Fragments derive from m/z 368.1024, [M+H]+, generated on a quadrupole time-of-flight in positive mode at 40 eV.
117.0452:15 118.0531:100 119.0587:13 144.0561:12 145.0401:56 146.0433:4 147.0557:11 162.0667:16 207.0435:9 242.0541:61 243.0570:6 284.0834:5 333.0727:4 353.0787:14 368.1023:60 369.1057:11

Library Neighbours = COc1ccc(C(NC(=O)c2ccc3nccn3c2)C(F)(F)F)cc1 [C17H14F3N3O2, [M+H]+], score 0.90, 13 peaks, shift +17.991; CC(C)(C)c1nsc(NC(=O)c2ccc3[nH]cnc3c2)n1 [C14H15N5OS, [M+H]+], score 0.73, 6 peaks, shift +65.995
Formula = C17H13F4N3O2
Fragments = 242.0541 C10H7F3N3O+; 145.0401 C8H5N2O+; 118.0531 C7H6N2+
Groups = amide; methoxy; benzene ring; pyridine; imidazole; trifluoromethyl; aryl fluoride
Smiles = COc1ccc(C(NC(=O)c2ccc3nccn3c2)C(F)(F)F)cc1F
